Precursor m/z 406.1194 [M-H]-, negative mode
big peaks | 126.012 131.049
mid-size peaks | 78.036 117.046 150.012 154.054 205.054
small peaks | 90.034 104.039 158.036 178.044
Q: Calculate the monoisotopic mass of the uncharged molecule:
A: 407.1261
Q: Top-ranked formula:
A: C20H18ClN7O
Q: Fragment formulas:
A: 205.054 C11H10ClN2-; 154.054 C10H6N2-; 78.036 C5H4N-
Q: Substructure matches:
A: amide, benzene ring, pyrazole, aryl chloride
Q: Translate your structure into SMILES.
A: CCc1c(C(=O)Nc2cccc(-c3nnnn3C)c2)cnn1-c1cccc(Cl)c1
Q: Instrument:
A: Bruker timsTOF Pro 2
Q: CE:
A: 60 eV
Q: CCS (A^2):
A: 203.8
